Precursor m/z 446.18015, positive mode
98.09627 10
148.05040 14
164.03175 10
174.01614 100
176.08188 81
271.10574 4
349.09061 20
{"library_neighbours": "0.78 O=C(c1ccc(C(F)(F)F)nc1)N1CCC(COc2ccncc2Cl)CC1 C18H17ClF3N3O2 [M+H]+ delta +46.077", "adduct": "[M+H]+", "formula": "C22H22F3N5O2", "smiles": "O=C(c1ccc(C(F)(F)F)nc1)N1CCC(COc2ccc3nc(C4CC4)cn3n2)CC1", "instrument": "Orbitrap ID-X", "collision_energy": "60% (normalized)"}
